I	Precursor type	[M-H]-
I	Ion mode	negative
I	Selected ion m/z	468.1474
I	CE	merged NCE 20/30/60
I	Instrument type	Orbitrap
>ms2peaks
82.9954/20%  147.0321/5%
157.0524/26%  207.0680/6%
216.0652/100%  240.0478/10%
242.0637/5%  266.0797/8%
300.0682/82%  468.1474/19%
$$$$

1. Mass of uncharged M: 469.1559
2. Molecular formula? C25H27NO6S
3. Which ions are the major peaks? 242.0637 C14H12NOS-; 240.0478 C14H10NOS-; 216.0652 C12H10NO3-; 157.0524 C10H7NO-; 147.0321 C8H5NO2-; 82.9954 C4H3S-
4. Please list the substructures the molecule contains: ester, ketone, methoxy, benzene ring, thiophene
5. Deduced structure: COC(=O)C1=C(C)NC2=C(C(=O)CC(c3cccs3)C2)C1c1ccc(OC)c(OC)c1OC
